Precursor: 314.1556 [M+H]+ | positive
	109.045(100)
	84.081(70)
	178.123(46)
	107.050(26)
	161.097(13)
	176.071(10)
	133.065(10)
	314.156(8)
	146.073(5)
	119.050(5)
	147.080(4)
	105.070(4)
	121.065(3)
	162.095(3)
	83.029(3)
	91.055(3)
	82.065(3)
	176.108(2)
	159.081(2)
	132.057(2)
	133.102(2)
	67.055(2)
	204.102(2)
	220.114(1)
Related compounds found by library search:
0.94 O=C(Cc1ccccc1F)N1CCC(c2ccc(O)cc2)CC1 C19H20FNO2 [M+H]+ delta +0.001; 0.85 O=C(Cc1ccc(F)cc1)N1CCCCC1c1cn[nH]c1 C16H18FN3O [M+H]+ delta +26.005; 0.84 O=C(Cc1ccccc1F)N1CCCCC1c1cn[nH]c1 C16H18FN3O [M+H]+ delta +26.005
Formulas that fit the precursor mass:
C19H20FNO2 (+1.6 ppm), C12H17F2N7O (+6.6 ppm), C13H25ClFNO4 (+8.7 ppm), C14H18F3N5 (-9.9 ppm); 29 CHNOPSFCl formulas within 10 ppm
Molecular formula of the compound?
C19H20FNO2
State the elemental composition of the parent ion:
C19H21FNO2+
Diagnostic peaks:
109.045 = fluorobenzyl; 91.055 = benzyl/tropylium; 84.081 = tetrahydropyridinium (piperidine type)
Total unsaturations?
10
Library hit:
2-(3-fluorophenyl)-1-[4-(4-hydroxyphenyl)piperidin-1-yl]ethan-1-one
Any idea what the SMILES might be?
O=C(Cc1cccc(F)c1)N1CCC(c2ccc(O)cc2)CC1
Instrument:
Bruker timsTOF Pro 2
Collision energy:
40 eV
CCS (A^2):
179.8
